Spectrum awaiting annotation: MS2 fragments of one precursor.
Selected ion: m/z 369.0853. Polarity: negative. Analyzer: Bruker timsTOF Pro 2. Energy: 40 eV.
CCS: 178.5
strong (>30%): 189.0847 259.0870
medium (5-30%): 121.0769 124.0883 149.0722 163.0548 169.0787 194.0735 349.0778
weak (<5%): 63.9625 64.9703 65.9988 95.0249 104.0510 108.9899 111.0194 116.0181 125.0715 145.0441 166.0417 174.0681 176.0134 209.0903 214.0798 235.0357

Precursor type [M-H]-; M(neutral) = 369.0853 + 1.0073 = 370.0926 Da.
formula_candidates=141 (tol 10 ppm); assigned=C12H17F3N4O4S; error=+0.9 ppm; rdbe=5
Fragment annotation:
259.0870 C9H15N4O3S-, loss of C3HF3O
189.0847 C8H11F2N2O-, loss of C4H5FN2O3S
169.0787 C8H10FN2O-, loss of C4H6F2N2O3S
163.0548 C5H11N2O2S-, loss of C7H5F3N2O2
121.0769 C7H9N2-, loss of C5H7F3N2O4S
Substructure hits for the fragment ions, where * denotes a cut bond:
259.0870 *N1CCC(NS(=O)(=O)c2c(N)noc2C)CC1
163.0548 *N1CCC(NS(*)(=O)=O)CC1
This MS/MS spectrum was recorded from C(C(=O)N1CCC(NS(=O)(=O)c2c(N)noc2C)CC1)C(F)(F)F, which has the formula C12H17F3N4O4S.
